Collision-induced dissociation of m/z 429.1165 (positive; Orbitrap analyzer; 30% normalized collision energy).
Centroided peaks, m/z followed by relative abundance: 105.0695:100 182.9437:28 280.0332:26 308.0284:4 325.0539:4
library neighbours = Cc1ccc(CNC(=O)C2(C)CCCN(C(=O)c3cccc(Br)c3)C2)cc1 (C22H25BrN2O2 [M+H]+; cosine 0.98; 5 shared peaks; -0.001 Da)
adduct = [M+H]+
formula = C22H25BrN2O2
smiles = Cc1ccccc1CNC(=O)C1(C)CCCN(C(=O)c2ccccc2Br)C1
